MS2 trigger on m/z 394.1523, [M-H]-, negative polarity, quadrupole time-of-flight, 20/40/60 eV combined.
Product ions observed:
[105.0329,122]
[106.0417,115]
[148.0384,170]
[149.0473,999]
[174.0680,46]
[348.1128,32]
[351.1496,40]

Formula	C20H21N5O4
Fragments	149.0473 C6H5N4O-, 148.0384 C8H6NO2-, 105.0329 C7H5O-
Rdbe	13
Name	5-{5-[1-(2-ethoxybenzoyl)pyrrolidin-2-yl]-1,2,4-oxadiazol-3-yl}-1H-pyrrole-3-carboxamide
Smiles	CCOc1ccccc1C(=O)N1CCCC1c1nc(-c2cc(C(N)=O)c[nH]2)no1
